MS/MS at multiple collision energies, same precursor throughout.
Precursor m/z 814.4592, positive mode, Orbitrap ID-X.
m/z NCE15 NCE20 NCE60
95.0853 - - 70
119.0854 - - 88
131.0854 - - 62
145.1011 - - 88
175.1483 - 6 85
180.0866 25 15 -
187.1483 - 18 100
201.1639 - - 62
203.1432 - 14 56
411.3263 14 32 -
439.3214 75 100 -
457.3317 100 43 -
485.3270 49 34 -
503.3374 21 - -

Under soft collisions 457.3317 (C29H45O4+) leads; under hard collisions 187.1483 (C14H19+) leads.
{"adduct": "[M+NH4]+", "formula": "C41H64O15", "class": "Terpene glycosides", "np_class": "Terpenoids; Triterpenoids; Oleanane triterpenoids", "smiles": "CC1(C)CCC2(C(=O)OC3OC(CO)C(O)C(O)C3O)C(O)CC3(C)C(=CCC4C5(C)CCC(OC6OCC(O)C(O)C6O)C(C)(C(=O)O)C5CCC43C)C2C1", "name": "Dianchinenoside B", "main_genus": "Dianthus"}
